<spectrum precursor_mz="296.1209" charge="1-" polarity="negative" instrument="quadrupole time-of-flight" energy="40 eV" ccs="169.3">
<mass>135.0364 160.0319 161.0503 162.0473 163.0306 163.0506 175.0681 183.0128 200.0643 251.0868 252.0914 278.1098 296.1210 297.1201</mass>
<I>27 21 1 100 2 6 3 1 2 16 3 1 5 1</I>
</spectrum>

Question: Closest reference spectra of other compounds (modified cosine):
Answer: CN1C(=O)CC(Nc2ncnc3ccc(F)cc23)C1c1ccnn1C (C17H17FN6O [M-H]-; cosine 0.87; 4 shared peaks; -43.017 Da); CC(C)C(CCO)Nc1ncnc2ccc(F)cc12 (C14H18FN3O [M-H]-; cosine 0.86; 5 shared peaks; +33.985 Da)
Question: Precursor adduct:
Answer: [M-H]-
Question: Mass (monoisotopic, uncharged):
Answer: 297.1277
Question: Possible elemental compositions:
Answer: C11H24ClN3O2S (+1.3 ppm), C17H16FN3O (+1.5 ppm), C14H17F2N3O2 (-2.4 ppm); 27 CHNOPSFCl formulas within 10 ppm
Question: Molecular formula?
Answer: C17H16FN3O
Question: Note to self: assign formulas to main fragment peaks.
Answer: 175.0681 C10H8FN2-; 162.0473 C8H5FN3-; 160.0319 C8H3FN3-
Question: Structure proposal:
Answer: OCCC(Nc1ncnc2ccc(F)cc12)c1ccccc1
